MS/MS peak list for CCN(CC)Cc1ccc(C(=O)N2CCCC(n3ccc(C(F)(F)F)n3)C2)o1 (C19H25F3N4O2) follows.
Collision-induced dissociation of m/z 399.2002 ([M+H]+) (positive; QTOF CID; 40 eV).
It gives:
mz[326.1114]=37 C15H15F3N3O2+
mz[308.1012]=10 C15H13F3N3O+
mz[298.1168]=46 C14H15F3N3O+
mz[244.0695]=21 C10H9F3N3O+
mz[243.0378]=33
mz[218.0906]=3 C9H11F3N3+
mz[190.0866]=36 C11H12NO2+
mz[172.0760]=4 C11H10NO+
mz[162.0918]=53 C10H12NO+
mz[149.0328]=2 C5H4F3N2+
mz[144.0814]=3
mz[109.0288]=20 C6H5O2+
mz[108.0448]=5 C6H6NO+
mz[95.0132]=3 C5H3O2+
mz[82.0659]=5 C5H8N+
mz[81.0341]=100
Ion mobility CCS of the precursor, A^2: 183.2
